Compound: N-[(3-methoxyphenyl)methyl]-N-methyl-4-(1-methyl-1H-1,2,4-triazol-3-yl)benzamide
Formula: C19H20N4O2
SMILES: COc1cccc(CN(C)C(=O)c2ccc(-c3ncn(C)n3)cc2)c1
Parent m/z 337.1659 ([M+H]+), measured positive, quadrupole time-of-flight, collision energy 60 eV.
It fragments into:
m/z (Th) | int | Ion
65.039 | 10 | C5H5+
77.039 | 31 | C6H5+
78.047 | 26 | C6H6+
90.035 | 4 | 
91.055 | 100 | C7H7+
104.050 | 3 | C7H6N+
106.042 | 12 | 
115.042 | 2 | C8H5N+
117.046 | 4 | 
121.066 | 77 | C8H9O+
131.061 | 3 | 
143.049 | 3 | 
157.065 | 3 | 
158.072 | 14 | C9H8N3+
184.074 | 3 | 
186.067 | 2 | C10H8N3O+
CCS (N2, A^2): 187.2
